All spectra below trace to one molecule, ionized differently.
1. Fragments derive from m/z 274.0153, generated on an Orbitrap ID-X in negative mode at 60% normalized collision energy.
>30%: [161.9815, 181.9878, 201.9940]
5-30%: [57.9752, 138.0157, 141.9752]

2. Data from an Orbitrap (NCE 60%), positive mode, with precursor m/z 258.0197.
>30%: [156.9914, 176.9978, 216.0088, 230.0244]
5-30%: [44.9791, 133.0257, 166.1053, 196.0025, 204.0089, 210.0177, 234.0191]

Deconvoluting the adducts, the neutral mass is 275.0226 from 274.0153 as [M-H]-; 275.0230 from 258.0197 as [M+H-H2O]+.
formula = C11H8F3NO2S
fragments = from the [M+H-H2O]+ precursor, 230.0244 C10H7F3NS+; 216.0088 C9H5F3NS+; 210.0177 C10H6F2NS+; 204.0089 C8H5F3NS+; 196.0025 C9H4F2NS+
smiles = O=C(O)CCc1nc2cc(C(F)(F)F)ccc2s1
name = 3-[5-(trifluoromethyl)-1,3-benzothiazol-2-yl]propanoic acid
